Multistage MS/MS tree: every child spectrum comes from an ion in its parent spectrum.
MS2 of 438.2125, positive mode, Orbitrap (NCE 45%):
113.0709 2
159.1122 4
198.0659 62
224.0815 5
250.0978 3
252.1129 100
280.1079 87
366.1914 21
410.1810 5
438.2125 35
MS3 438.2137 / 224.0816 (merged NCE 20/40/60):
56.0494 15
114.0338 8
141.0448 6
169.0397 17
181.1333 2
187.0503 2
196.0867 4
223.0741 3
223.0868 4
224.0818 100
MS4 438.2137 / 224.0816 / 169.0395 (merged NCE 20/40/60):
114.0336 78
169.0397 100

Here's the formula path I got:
C23H28N5O4+, minus C10H18N2O3 gives C13H10N3O+, minus C3H5N gives C10H5N2O+
adduct: [M+H]+
formula: C23H27N5O4
smiles: CCOC(=O)N1CCN(C(=O)C2CCN(c3ncnc4c3oc3ccccc34)CC2)CC1
